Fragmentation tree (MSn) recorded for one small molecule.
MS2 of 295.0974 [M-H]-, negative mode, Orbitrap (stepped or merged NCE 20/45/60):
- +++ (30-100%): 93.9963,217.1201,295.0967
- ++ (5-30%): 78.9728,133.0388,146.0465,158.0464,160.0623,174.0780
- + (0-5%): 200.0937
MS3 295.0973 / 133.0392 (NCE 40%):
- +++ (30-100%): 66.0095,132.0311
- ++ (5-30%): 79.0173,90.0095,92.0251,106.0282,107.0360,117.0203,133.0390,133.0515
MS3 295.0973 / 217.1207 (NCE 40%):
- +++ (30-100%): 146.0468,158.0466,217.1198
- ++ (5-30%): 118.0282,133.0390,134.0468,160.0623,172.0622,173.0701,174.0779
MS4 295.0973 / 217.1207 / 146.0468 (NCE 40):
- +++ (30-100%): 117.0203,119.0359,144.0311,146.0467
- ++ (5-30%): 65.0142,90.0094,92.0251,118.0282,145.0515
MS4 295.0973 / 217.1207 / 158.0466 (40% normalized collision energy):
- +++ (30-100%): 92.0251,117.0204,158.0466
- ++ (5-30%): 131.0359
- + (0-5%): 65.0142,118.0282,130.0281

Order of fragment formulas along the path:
C11H15N6O2S-, minus C6H12NO2S gives C5H3N5-
C11H15N6O2S-, minus CH2O2S gives C10H13N6-, minus C4H9N gives C6H4N5-
C11H15N6O2S-, minus CH2O2S gives C10H13N6-, minus C3H9N gives C7H4N5-
Q: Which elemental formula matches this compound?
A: C11H16N6O2S
Q: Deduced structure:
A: CC1CN(c2ncnc3nc[nH]c23)CCN1S(C)(=O)=O
